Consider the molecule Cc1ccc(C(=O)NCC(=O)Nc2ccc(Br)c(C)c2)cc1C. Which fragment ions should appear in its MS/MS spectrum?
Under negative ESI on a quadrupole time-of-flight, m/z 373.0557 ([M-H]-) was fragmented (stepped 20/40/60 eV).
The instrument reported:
strong (>30%): 373.056 78.920 188.072 183.977
medium (5-30%): 144.082
weak (<5%): 160.076
